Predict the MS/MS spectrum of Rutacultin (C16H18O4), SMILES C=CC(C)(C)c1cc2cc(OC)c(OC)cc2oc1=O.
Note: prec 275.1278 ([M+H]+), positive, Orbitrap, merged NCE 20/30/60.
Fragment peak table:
275.128 (100) "C16H19O4+";
219.066 (95);
233.081 (70) "C13H13O4+";
147.044 (60) "C9H7O2+";
191.071 (27);
161.060 (18) "C10H9O2+";
146.073 (8);
174.068 (8);
148.052 (6) "C9H8O2+";
205.086 (5) "C12H13O3+";
131.049 (5) "C9H7O+";
130.042 (4) "C9H6O+"
